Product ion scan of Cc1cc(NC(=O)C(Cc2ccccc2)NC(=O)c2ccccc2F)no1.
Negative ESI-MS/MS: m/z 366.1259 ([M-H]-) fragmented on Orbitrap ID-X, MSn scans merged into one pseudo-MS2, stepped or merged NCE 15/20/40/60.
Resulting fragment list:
strong (>30%): 304.1074 [C18H14N3O2-] 213.0530 331.0942 [C19H13N3O3-] 346.1172 [C20H16N3O3-] 290.0916
medium (5-30%): 226.0969 [C13H12N3O-] 255.0634 97.0400 [C4H5N2O-]
